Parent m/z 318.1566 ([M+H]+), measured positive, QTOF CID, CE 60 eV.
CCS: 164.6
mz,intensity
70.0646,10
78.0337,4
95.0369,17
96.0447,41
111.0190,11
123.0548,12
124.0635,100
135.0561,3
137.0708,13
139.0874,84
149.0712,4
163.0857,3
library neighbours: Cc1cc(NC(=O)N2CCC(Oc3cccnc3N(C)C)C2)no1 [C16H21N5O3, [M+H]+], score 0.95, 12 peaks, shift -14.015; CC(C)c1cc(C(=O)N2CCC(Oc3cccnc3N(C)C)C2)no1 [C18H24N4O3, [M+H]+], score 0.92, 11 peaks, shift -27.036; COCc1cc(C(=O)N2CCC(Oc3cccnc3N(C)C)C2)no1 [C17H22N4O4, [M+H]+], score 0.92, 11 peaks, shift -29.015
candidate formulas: C14H27Cl2F2N (+1.5 ppm), C15H19N5O3 (+1.7 ppm), C12H26ClF2N3S (-3.4 ppm); 31 CHNOPSFCl formulas within 10 ppm
formula: C15H19N5O3
fragments: 139.0874 C7H11N2O+, 137.0708 C7H9N2O+, 96.0447 C5H6NO+
diagnostic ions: 70.0646 = pyrrolinium (proline/pyrrolidine immonium)
rdbe: 9
smiles: CN(C)c1ncccc1OC1CCN(C(=O)Nc2ccon2)C1
